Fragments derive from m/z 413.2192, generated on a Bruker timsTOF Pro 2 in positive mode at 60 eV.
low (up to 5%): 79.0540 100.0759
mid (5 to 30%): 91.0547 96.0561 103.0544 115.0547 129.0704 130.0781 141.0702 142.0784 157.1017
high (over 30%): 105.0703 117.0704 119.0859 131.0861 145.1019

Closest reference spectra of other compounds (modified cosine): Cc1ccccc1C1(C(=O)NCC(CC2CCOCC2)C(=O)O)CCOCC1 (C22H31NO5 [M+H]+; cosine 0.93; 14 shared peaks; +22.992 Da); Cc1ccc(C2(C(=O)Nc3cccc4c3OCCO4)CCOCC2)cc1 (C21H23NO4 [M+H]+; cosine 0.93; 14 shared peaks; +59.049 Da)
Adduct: [M+H]+
Formulas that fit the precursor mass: C19H37FO4S2 (+0.5 ppm), C22H28N4O4 (+2.1 ppm), C20H33F4O2P (-8.5 ppm), C25H30ClFN2 (+9.1 ppm); 91 CHNOPSFCl formulas within 10 ppm
What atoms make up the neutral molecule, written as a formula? C22H28N4O4
Q: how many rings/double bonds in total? 11
Predicted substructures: amide; benzene ring; morpholine; pyrazole
What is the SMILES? Cc1ccc(C2(C(=O)Nc3ccn(CC(=O)N4CCOCC4)n3)CCOCC2)cc1
